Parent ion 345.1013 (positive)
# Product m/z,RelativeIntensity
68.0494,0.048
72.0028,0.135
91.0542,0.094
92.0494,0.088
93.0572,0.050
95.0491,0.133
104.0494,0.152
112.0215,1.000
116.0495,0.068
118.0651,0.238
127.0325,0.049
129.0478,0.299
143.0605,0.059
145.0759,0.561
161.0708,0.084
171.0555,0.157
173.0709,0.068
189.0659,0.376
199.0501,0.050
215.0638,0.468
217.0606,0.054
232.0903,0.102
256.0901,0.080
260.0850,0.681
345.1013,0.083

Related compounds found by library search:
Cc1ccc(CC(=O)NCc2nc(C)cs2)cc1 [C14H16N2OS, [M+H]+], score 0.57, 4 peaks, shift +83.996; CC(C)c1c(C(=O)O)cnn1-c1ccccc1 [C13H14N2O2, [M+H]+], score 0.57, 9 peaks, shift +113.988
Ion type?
[M+H]+
Theoretical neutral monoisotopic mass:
344.0943
Possible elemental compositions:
C15H18ClFN2O4 (+0.3 ppm), C16H16N4O3S (-0.8 ppm), C11H17ClN8OS (+1.6 ppm), C10H17N8O2PS (+2.2 ppm), C11H19F2N2O6P (-2.5 ppm); 46 CHNOPSFCl formulas within 5 ppm
Formula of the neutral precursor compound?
C16H16N4O3S
Q: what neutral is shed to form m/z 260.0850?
C3H3NO2
Structural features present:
carboxylic acid; amide; aniline nitrogen; benzene ring; thiazole
Connectivity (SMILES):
Cc1csc(CNC(=O)C2CC(C(=O)O)=NN2c2ccccc2)n1
Instrument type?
Orbitrap ID-X
Energy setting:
merged NCE 20/30/60
